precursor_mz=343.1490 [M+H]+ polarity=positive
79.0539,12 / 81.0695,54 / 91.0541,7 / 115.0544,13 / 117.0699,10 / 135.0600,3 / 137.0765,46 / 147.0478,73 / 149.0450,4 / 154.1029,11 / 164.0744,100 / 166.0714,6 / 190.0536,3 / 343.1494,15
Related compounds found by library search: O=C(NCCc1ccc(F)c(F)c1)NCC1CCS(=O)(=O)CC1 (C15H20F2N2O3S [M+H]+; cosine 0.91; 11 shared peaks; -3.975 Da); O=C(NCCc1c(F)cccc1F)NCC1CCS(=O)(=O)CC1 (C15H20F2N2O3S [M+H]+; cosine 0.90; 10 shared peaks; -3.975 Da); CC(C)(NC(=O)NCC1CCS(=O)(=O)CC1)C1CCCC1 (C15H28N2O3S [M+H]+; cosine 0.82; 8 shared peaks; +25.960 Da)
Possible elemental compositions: C16H23FN2O3S (+1.1 ppm), C15H25ClF2O4 (+2.3 ppm), C14H25F2O5P (+2.8 ppm), C15H22N2O7 (-2.9 ppm); 62 CHNOPSFCl formulas within 10 ppm
Formula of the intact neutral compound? C16H23FN2O3S
Which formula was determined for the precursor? C16H24FN2O3S+
Identify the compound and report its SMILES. Cc1cc(F)ccc1CCNC(=O)NCC1CCS(=O)(=O)CC1
Instrument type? Bruker timsTOF Pro 2
CE: stepped 20/40/60 eV
CCS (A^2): 174.1
